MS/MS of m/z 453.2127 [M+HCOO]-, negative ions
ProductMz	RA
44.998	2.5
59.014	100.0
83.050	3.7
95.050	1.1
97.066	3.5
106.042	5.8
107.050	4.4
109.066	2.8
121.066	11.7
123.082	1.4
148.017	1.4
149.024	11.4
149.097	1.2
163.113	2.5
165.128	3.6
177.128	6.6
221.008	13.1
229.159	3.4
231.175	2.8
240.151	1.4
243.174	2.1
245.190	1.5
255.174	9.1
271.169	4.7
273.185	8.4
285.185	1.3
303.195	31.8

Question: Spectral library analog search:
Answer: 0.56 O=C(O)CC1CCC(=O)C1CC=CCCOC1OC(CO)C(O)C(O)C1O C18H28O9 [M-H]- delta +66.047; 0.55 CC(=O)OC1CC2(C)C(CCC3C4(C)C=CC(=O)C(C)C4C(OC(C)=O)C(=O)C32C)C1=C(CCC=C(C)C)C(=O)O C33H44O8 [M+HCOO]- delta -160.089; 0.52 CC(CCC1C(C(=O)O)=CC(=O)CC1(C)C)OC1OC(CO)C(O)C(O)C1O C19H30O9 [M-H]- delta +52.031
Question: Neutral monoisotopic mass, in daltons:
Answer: 408.2148
Question: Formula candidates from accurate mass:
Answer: C22H32O7 (-0.8 ppm), C19H32F3N2O2P (-2.1 ppm), C15H29FN6O6 (+3.0 ppm); 39 CHNOPSFCl formulas within 5 ppm
Question: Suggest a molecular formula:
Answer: C22H32O7
Question: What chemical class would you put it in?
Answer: Organoheterocyclic compounds / Naphthofurans
Question: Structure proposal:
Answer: OC1C(OC(C)=O)C2C(C)(CO)CCCC2(C)C2CC3(O)OC(=O)C=C3C(C)C12
Question: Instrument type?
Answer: Orbitrap ID-X
Question: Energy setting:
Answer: NCE 60%
